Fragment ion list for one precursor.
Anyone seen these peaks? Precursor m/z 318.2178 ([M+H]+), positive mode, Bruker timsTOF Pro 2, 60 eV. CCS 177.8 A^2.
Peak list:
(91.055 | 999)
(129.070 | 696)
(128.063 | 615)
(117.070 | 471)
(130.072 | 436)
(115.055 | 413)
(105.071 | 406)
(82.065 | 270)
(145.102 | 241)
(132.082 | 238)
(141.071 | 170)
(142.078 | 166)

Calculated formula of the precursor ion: C18H28N3O2+. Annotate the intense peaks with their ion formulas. 129.070 C10H9+; 128.063 C10H8+; 117.070 C9H9+; 115.055 C9H7+; 91.055 C7H7+. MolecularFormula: C18H27N3O2. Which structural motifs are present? primary amine; urea; benzene ring; piperidine. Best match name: 4-(aminomethyl)-N-(4-methyloxolan-3-yl)-4-phenylpiperidine-1-carboxamide. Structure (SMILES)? CC1COCC1NC(=O)N1CCC(CN)(c2ccccc2)CC1.
